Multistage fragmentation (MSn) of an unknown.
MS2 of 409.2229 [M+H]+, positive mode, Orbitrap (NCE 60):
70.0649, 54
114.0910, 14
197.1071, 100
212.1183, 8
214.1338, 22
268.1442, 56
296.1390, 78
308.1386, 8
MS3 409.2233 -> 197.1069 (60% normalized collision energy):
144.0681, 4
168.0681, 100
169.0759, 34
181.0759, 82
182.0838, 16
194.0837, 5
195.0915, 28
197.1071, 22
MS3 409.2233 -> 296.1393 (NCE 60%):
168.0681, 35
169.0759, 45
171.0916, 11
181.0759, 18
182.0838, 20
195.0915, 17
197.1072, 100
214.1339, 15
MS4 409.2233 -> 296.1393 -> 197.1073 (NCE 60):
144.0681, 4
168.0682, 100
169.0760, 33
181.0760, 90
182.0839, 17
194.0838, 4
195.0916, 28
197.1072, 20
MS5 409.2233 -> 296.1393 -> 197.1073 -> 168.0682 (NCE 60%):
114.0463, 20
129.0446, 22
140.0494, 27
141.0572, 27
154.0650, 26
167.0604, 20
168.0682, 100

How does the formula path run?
C23H29N4O3+ -(C10H16N2O3)-> C13H13N2+
C23H29N4O3+ -(C6H11NO)-> C17H18N3O2+ -(C4H5NO2)-> C13H13N2+ -(C2H5)-> C11H8N2+
{"formula": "C23H28N4O3", "smiles": "O=C(C1CC(=O)N(C2CCOCC2)C1)N1CCC(c2ccc3cccnc3n2)CC1", "name": "4-[4-(1,8-naphthyridin-2-yl)piperidine-1-carbonyl]-1-(oxan-4-yl)pyrrolidin-2-one"}
